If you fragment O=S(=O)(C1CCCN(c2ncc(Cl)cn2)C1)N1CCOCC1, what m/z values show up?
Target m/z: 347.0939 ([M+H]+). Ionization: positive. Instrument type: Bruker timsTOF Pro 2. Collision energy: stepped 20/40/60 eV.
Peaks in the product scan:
strong (>30%): 196.065 168.033
medium (5-30%): 142.017 347.094 260.026 112.991
weak (<5%): 140.002 154.017 130.017
